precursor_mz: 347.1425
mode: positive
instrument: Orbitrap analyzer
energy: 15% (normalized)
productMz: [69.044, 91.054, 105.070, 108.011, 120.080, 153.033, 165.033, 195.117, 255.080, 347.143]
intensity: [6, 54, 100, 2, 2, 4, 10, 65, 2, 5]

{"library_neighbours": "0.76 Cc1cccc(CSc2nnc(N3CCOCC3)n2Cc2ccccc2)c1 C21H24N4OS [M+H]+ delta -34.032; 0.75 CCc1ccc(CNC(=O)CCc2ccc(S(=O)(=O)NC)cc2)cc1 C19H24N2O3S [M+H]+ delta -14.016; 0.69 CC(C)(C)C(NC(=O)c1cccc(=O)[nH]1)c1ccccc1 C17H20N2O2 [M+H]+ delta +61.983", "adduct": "[M+H]+", "formula": "C18H22N2O3S", "fragments": "165.033 C4H9N2O3S+; 153.033 C3H9N2O3S+; 105.070 C8H9+; 91.054 C7H7+", "name": "2-[benzyl(methylsulfonyl)amino]-N-(4-methylbenzyl)acetamide", "smiles": "Cc1ccc(CNC(=O)CN(Cc2ccccc2)S(C)(=O)=O)cc1"}
